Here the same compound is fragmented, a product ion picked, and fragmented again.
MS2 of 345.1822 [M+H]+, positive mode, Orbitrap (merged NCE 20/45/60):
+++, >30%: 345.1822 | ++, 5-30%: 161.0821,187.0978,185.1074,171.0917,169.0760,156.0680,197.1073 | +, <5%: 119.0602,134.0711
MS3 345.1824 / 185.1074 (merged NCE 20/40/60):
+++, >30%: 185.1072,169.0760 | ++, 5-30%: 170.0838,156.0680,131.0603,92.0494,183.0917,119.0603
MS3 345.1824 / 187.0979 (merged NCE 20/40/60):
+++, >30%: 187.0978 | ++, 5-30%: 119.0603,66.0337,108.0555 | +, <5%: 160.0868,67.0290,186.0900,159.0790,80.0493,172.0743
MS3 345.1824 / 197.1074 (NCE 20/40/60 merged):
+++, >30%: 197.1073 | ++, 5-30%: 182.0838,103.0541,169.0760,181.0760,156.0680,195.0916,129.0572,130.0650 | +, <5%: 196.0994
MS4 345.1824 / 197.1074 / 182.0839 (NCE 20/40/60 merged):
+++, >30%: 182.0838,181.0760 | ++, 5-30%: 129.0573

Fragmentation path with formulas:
C20H21N6+, minus C8H8N4 gives C12H13N2+
C20H21N6+, minus C10H10N2 gives C10H11N4+
C20H21N6+, minus C7H8N4 gives C13H13N2+, minus CH3 gives C12H10N2+
formula: C20H20N6
smiles: Cc1cc(N2CC(n3c(C4CC4)nc4ccccc43)C2)n2nccc2n1
